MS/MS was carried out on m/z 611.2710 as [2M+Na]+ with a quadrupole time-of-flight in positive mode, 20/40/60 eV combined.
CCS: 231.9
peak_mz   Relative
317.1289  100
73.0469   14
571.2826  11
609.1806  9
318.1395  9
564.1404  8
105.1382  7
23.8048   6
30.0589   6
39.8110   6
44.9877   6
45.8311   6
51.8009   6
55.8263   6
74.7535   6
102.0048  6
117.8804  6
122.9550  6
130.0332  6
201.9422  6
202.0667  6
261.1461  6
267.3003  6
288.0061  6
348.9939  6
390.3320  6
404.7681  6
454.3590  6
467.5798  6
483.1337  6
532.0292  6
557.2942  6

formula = C15H22N2O2S
smiles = O=C(NCCC1CCCO1)N1CCCC1c1cccs1
